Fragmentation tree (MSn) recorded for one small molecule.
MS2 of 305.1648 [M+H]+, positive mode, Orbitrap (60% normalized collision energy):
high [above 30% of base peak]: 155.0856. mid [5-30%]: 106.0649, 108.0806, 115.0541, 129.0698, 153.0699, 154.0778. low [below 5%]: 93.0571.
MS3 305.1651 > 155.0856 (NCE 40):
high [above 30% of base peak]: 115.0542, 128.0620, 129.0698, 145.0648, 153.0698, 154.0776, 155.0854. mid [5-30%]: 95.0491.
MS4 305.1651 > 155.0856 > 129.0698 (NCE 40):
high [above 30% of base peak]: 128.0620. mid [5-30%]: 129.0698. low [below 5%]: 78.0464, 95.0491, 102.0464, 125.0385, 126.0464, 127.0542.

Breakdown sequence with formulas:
C20H21N2O+ -(C8H10N2O)-> C12H11+ -(C2H2)-> C10H9+
FORMULA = C20H20N2O
CLASS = Naphthalenes
SMILES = Cc1ccc(N)cc1C(=O)NC(C)c1cccc2ccccc12
